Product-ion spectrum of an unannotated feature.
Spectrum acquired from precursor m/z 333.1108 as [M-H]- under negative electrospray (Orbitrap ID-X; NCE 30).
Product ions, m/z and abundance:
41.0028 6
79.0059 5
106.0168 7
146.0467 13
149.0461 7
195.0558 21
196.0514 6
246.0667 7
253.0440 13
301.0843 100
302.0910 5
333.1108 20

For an [M-H]- ion, the uncharged species has mass 333.1108 + 1.0073 = 334.1181 Da.
41 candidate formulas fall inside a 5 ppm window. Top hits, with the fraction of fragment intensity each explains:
C9H16ClFN10O -0.1 ppm, 93%
C10H19F4N4O2P -0.3 ppm, 89%
C17H14N6O2 +0.8 ppm, 93%
C14H15FN6O3 -2.7 ppm, 93%
Result: C17H14N6O2 (+0.8 ppm, RDBE 14). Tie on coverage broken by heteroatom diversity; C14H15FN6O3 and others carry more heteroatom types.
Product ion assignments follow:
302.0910 C16H10N6O-, loss of CH3O
301.0843 C16H9N6O-, loss of methanol (CH4O)
149.0461 C6H5N4O-, loss of C11H8N2O
146.0467 C6H4N5-, loss of C11H9NO2
41.0028 C2HO-, loss of C15H12N6O
Everything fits COc1ccc2nnc(CNC(=O)c3ccc4ncccc4c3)n2n1, a C17H14N6O2 molecule.
